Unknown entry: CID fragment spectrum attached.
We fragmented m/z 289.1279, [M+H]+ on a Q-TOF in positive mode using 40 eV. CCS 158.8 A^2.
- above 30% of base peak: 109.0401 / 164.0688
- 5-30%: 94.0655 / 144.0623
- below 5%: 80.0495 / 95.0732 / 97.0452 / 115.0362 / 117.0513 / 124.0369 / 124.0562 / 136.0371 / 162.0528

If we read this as [M+H]+, the neutral should be 289.1279 - 1.0073 = 288.1206 Da.
Taking C12H15F3N4O from the 31 candidates at 10 ppm (+2.9 ppm error, RDBE 6).
Explaining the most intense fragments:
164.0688 C7H9F3N+, loss of C5H7N3O
162.0528 C7H7F3N+, loss of C5H9N3O
144.0623 C7H8F2N+, loss of C5H8FN3O
136.0371 C5H5F3N+, loss of C7H11N3O
124.0562 C7H7FN+, loss of C5H9F2N3O
109.0401 C5H5N2O+, loss of C7H11F3N2
94.0655 C6H8N+, loss of C6H8F3N3O
Assign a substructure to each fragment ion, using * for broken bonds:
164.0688 *CC12CNCC1(C(F)(F)F)C2
162.0528 *CC12CNCC1(C(F)(F)F)C2
109.0401 *C(=O)c1ccn(C)n1
94.0655 *CC12CNCC1(*)C2
Answer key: rac-1-methyl-N-{[(1R,5S)-5-(trifluoromethyl)-3-azabicyclo[3.1.0]hexan-1-yl]methyl}-1H-pyrazole-3-carboxamide (C12H15F3N4O); SMILES Cn1ccc(C(=O)NCC23CNCC2(C(F)(F)F)C3)n1
Note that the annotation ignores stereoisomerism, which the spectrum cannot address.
